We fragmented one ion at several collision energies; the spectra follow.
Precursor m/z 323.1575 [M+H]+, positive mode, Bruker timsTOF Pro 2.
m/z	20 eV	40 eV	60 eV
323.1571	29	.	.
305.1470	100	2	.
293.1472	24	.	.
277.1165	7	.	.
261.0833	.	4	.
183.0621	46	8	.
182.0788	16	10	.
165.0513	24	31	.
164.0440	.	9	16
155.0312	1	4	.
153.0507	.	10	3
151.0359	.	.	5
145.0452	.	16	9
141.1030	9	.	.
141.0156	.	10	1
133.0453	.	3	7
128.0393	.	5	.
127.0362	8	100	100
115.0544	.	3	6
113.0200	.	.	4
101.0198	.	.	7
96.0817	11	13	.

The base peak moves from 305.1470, C17H19F2N2O+, at the lowest energy to 127.0362, C7H5F2+, at the highest.
{"fragments": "305.1470 C17H19F2N2O+, 293.1472 C16H19F2N2O+, 183.0621 C10H9F2O+, 182.0788 C10H10F2N+, 165.0513 C10H7F2+, 164.0440 C10H6F2+, 153.0507 C9H7F2+, 145.0452 C10H6F+", "formula": "C17H20F2N2O2", "smiles": "CCC(C#N)(CC)C(=O)NC1CCOC1c1ccc(F)c(F)c1", "name": "rac-2-cyano-N-[(2R,3S)-2-(3,4-difluorophenyl)oxolan-3-yl]-2-ethylbutanamide"}
